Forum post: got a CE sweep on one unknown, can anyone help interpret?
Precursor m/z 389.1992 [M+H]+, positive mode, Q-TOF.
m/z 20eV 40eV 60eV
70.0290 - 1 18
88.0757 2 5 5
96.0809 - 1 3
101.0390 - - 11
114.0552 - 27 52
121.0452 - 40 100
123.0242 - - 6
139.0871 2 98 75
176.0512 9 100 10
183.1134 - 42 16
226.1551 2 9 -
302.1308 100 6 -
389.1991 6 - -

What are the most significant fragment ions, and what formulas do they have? 302.1308 C16H17FN3O2+, 176.0512 C10H7FNO+, 139.0871 C7H11N2O+, 114.0552 C5H8NO2+, 70.0290 C3H4NO+. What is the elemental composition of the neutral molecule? C20H25FN4O3. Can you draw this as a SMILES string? N(C(=O)N1CCOCC1)C1CCN(Cc2ncc(-c3cccc(F)c3)o2)CC1. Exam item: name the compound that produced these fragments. N-(1-{[5-(3-fluorophenyl)-1,3-oxazol-2-yl]methyl}piperidin-4-yl)morpholine-4-carboxamide.
